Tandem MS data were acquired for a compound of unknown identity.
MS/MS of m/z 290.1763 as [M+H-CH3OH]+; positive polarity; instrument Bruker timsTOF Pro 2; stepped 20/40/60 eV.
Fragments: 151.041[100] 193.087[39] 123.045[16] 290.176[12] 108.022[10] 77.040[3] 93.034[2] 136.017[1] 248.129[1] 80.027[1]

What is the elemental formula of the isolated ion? C17H24NO3+. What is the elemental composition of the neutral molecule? C18H27NO4. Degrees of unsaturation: 6. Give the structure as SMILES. O(C)c1cc(C(=O)NCC(C)(OC)C2CC2)ccc1OC(C)C.
